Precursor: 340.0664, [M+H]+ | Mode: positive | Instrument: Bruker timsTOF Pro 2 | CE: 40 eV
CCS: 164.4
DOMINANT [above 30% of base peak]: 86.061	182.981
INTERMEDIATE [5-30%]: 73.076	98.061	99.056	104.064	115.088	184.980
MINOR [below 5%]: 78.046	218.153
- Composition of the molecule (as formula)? C14H18BrN3O2
- Interpreted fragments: 182.981 C8H8Br+, 99.056 C4H7N2O+, 86.061 C4H8NO+
- Which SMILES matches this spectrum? c1cc(C)cc(CNC(=O)N2CCNC(=O)CC2)c1Br
